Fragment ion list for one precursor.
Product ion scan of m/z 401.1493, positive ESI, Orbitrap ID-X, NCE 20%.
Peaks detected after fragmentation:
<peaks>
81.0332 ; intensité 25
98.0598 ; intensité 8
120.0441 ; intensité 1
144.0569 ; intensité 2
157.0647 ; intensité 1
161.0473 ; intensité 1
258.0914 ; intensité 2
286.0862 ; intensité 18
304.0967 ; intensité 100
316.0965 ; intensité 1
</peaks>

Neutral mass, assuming [M+H]+: 401.1493 - 1.0073 = 400.1420 Da.
Neutral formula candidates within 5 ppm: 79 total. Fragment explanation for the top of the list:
C14H18F2N8O4 +0.3 ppm, 100%
C24H20N2O4 -0.7 ppm, 100%
C16H24N4O6S +0.9 ppm, 100%
C15H22FN6O4P -1.0 ppm, 100%
C18H21N6O3P +1.9 ppm, 100%
Tie-break: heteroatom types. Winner C24H20N2O4 (-0.7 ppm, RDBE 16); runner-up C14H18F2N8O4 needs more element kinds.
Candidate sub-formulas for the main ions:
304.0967 C19H14NO3+, loss of C5H7NO
286.0862 C19H12NO2+, loss of C5H9NO2
98.0598 C5H8NO+, loss of C19H13NO3
81.0332 C5H5O+, loss of C19H16N2O3
Suggested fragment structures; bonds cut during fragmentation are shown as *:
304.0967 *C(=O)c1ccccc1NC(=O)COc1ccc2ccccc2c1
98.0598 *NCc1ccco1
81.0332 *Cc1ccco1
Final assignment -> N-(2-furylmethyl)-2-{[(2-naphthyloxy)acetyl]amino}benzamide, C24H20N2O4, O=C(COc1ccc2ccccc2c1)Nc1ccccc1C(=O)NCc1ccco1
